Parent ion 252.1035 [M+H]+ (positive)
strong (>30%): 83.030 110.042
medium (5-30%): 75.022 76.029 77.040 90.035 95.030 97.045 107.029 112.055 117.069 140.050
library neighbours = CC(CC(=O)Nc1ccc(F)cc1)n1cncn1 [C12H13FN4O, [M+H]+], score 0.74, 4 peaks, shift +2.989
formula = C13H14FNO3
fragments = 140.050 C7H7FNO+; 112.055 C6H7FN+; 107.029 C7H4F+; 97.045 C6H6F+; 95.030 C6H4F+; 75.022 C6H3+
smiles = CC(=O)Nc1ccc(F)c(C(=O)OCC2CC2)c1
instrument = Bruker timsTOF Pro 2
collision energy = 60 eV
ccs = 154.8
